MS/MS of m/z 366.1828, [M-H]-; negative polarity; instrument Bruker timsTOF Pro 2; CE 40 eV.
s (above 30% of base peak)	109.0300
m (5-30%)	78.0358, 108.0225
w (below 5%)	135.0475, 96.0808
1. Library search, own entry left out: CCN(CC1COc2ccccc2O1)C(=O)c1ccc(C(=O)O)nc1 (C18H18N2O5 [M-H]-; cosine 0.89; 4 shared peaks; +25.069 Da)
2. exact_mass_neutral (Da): 367.1896
3. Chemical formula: C21H25N3O3
4. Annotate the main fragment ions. 109.0300 C6H5O2-; 78.0358 C5H4N-
5. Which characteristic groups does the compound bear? urea; benzene ring; pyridine
6. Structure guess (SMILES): O=C(NCC1COc2ccccc2O1)N1CCCCCC1c1ccncc1
7. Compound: N-[(2,3-dihydro-1,4-benzodioxin-2-yl)methyl]-2-(pyridin-4-yl)azepane-1-carboxamide
